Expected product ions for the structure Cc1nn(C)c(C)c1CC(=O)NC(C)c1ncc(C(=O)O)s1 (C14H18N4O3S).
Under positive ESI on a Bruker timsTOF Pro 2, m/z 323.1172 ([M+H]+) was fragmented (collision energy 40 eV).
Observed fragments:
abundant (above 30% of base peak): m/z 123.0924 [C7H11N2+]
less abundant (5-30%): m/z 151.0873 [C8H11N2O+],156.0121 [C6H6NO2S+]
low abundance (below 5%): m/z 112.0222 [C5H6NS+]
CCS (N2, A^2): 176.2
